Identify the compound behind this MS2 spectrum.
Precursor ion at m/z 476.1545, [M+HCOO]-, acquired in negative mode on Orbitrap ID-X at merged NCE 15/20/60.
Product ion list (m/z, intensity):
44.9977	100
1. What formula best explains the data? C21H20F3N5O2
2. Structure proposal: n1(C)cc(-n2cc(C(=O)N3CCN(c4cccc(C(F)(F)F)c4)CC3)ccc2=O)cn1
